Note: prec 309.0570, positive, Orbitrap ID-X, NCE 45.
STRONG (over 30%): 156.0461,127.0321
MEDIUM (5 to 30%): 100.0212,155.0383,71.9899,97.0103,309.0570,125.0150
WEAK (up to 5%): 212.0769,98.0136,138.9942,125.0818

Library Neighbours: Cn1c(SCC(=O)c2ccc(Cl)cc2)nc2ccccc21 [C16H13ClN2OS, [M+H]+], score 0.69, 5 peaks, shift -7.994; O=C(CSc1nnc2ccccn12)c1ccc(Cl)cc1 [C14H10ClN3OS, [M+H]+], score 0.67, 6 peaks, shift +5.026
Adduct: [M+H]+
Candidate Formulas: C13H13ClN4OS (-0.4 ppm), C13H12F4O2S (+1.0 ppm), C15H14Cl2N2O (+4.6 ppm); 43 CHNOPSFCl formulas within 5 ppm
Formula: C13H13ClN4OS
Fragments: 156.0461 C5H8N4S+, 155.0383 C5H7N4S+, 138.9942 C7H4ClO+, 125.0150 C7H6Cl+, 71.9899 C2H2NS+
Diagnostic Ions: 125.0150 = chlorobenzyl
Rdbe: 9
Smiles: Clc1ccc(C(=O)CSC2=NNC3=NCCCN32)cc1
